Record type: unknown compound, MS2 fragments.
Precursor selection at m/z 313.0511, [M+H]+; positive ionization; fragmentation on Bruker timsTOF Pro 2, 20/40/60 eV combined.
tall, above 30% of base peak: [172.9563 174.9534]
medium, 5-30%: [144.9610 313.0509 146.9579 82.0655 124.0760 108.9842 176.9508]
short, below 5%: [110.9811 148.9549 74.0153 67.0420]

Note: [M+H]+ assumed; M = 313.0511 - 1.0073 = 312.0438 Da.
Considering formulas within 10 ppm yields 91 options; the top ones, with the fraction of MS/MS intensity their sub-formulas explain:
C9H11ClF2N4O4 +0.4 ppm, 68%
C8H11F2N4O5P +1.0 ppm, 68%
C10H15ClFN2O4P -1.2 ppm, 67%
C14H14Cl2N2O2 +1.9 ppm, 67%
C13H14ClN2O3P +2.5 ppm, 67%
Result: C14H14Cl2N2O2 (+1.9 ppm, RDBE 8). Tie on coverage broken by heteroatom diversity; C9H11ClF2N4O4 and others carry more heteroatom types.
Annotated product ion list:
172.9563 C7H3Cl2O+, loss of C7H12N2O
144.9610 C6H3Cl2+, loss of C8H12N2O2
124.0760 C7H10NO+, loss of C7H5Cl2NO
108.9842 C6H2Cl+, loss of C8H13ClN2O2
82.0655 C5H8N+, loss of C9H7Cl2NO2
Putative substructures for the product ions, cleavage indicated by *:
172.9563 *C(=O)c1c(Cl)cccc1Cl
144.9610 *c1c(Cl)cccc1Cl
124.0760 *CCc1c(C)noc1C
Here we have 2,6-dichloro-N-[2-(3,5-dimethyl-1,2-oxazol-4-yl)ethyl]benzamide, C14H14Cl2N2O2, whose SMILES is n1oc(C)c(CCNC(=O)c2c(Cl)cccc2Cl)c1C.
